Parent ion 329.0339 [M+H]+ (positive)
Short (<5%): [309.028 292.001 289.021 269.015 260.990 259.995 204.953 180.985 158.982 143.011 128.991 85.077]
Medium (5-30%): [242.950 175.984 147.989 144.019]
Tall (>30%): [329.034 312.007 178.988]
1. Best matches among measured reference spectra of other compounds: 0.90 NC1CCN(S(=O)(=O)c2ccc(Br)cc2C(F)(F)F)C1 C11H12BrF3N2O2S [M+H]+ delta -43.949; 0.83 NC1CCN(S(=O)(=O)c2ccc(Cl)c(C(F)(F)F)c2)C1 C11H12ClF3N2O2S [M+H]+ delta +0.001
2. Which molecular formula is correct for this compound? C11H12ClF3N2O2S
3. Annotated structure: Clc1ccc(S(=O)(=O)N2CCC(N)C2)c(C(F)(F)F)c1
4. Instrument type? Bruker timsTOF Pro 2
5. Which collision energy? 20/40/60 eV combined
6. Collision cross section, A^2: 167.4
